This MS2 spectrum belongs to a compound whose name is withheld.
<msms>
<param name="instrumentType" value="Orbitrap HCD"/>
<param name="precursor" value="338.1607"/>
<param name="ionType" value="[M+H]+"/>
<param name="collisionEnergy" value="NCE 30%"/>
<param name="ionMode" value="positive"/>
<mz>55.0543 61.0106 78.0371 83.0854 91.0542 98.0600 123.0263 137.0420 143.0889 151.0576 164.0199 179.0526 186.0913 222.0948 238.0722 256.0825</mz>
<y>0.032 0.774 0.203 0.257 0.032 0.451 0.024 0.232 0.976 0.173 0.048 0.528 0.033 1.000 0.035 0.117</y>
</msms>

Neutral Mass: 337.1534
Precursor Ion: C18H28NOS2+
Fragments: 222.0948 C12H16NOS+; 179.0526 C10H11OS+; 143.0889 C8H15S+; 137.0420 C8H9S+; 98.0600 C5H8NO+; 83.0854 C6H11+; 78.0371 C2H8NS+; 61.0106 C2H5S+
Formula: C18H27NOS2
Rdbe: 6
Groups: amide, thioether, benzene ring
Smiles: C(CSC1CCCCC1)NC(=O)CCSc1ccc(C)cc1
